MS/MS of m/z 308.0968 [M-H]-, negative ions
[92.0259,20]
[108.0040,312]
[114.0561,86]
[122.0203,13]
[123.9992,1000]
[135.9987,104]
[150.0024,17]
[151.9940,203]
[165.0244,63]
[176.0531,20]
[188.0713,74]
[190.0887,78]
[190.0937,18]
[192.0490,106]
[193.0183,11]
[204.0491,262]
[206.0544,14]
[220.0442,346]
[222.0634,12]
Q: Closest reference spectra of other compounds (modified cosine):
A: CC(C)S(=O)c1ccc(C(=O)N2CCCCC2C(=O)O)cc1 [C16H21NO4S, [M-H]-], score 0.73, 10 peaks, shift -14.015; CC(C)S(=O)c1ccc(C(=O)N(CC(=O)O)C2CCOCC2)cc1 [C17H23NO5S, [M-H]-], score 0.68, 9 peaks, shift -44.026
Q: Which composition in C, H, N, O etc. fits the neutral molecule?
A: C15H19NO4S
Q: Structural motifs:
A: carboxylic acid, amide, benzene ring, pyrrolidine
Q: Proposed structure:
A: CC(C)S(=O)c1ccc(C(=O)N2CCCC2C(=O)O)cc1
Q: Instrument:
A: Bruker timsTOF Pro 2
Q: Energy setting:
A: 40 eV
Q: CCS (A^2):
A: 174.8
